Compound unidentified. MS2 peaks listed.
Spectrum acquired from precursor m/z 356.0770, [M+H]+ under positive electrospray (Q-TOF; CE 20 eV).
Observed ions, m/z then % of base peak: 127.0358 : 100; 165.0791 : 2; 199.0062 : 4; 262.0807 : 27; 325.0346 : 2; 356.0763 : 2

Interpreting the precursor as [M+H]+ gives M = 356.0770 - 1.0073, i.e. 355.0697 Da.
Taking C16H15F2NO4S from the 112 candidates at 10 ppm (+2.1 ppm error, RDBE 9).
Fragment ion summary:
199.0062 C8H7O4S+, loss of C8H9F2N
127.0358 C7H5F2+, loss of C9H11NO4S
This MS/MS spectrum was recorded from CN(Cc1ccc(F)c(F)c1)S(=O)(=O)c1ccc2c(c1)OCCO2, which has the formula C16H15F2NO4S.
